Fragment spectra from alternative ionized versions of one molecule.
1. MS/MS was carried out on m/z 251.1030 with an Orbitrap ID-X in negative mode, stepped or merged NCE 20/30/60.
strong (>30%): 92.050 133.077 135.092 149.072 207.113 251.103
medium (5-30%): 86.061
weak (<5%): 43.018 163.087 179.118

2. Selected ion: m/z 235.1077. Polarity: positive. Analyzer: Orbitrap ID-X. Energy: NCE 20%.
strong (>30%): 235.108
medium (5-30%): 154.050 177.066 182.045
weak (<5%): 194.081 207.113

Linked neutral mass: 252.1103 from 251.1030 as [M-H]-, 252.1110 from 235.1077 as [M+H-H2O]+
Formula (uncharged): C12H16N2O4. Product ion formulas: from the [M-H]- precursor, 207.113 C11H15N2O2-; 149.072 C8H9N2O-; 135.092 C8H11N2-; 133.077 C8H9N2-; 92.050 C6H6N-. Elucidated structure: Cc1nc(C(=O)N(C)CC(C)O)ccc1C(=O)O.
